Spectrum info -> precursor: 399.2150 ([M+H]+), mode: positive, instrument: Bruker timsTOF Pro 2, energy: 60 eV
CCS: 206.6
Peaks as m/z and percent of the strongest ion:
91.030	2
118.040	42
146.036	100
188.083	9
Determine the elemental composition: C20H26N6O3. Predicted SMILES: C1(=O)NC2(CCCC2)C(=O)N1CCCNC(=O)c1cnc2c(cnn2C(C)C)c1.
